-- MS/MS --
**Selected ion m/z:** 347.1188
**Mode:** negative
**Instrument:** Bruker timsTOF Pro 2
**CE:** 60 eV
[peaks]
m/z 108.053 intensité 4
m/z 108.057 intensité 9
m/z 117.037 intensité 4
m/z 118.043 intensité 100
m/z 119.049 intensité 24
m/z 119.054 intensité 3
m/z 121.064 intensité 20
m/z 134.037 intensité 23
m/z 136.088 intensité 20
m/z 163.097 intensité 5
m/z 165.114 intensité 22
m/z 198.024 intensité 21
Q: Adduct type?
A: [M-H]-
Q: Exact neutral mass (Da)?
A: 348.1256
Q: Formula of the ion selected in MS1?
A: C16H19N4O3S-
Q: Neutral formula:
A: C16H20N4O3S
Q: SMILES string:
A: n1[nH]c(C)nc1C1CCN(S(=O)(=O)c2ccc3c(c2)CCO3)CC1
